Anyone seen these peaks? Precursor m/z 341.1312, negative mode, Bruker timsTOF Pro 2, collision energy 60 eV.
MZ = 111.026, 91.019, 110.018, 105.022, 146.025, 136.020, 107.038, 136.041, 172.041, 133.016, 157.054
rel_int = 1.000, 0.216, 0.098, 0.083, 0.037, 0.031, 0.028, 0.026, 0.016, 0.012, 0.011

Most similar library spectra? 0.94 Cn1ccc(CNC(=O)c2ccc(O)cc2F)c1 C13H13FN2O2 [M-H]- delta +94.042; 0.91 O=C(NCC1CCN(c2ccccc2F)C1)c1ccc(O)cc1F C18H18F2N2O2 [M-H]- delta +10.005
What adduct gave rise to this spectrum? [M-H]-
Formula: C19H19FN2O3
For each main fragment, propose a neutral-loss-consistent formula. 111.026 C6H4FO-, 110.018 C6H3FO-, 91.019 C6H3O-
Which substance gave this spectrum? 2-fluoro-4-hydroxy-N-[(1-methyl-5-oxo-2-phenylpyrrolidin-3-yl)methyl]benzamide
Write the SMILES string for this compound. CN1C(=O)CC(CNC(=O)c2ccc(O)cc2F)C1c1ccccc1
